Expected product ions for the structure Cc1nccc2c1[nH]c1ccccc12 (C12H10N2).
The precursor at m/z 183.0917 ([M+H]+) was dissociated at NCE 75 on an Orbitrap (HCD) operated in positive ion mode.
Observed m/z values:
183.0916 10 C12H11N2+
182.0838 6 C12H10N2+
181.0759 3
168.0682 10 C11H8N2+
154.0650 2
142.0651 4
141.0573 4
140.0494 3
115.0542 100
